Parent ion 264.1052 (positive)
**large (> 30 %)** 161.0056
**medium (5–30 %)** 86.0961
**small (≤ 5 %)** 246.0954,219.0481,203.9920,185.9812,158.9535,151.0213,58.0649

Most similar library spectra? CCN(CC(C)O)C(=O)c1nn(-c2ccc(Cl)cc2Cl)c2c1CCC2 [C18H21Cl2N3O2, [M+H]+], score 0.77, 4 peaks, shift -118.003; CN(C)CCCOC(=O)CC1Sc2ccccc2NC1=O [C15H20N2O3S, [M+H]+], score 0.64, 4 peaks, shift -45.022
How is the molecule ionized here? [M+H]+
Which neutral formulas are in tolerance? C14H17NO2S (-0.3 ppm), C12H11F2N5 (-1.2 ppm), C7H17N7S2 (-2.9 ppm), C11H15F2NO4 (+3.8 ppm), C11H18FNO3S (-4.6 ppm); 8 CHNOPSFCl formulas within 5 ppm
Best-fit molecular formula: C14H17NO2S
What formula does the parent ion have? C14H18NO2S+
Sum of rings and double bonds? 7
Structure, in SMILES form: CCN(CC(C)O)C(=O)c1ccc2sccc2c1
Which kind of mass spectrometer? Orbitrap ID-X
CE: 30% (normalized)
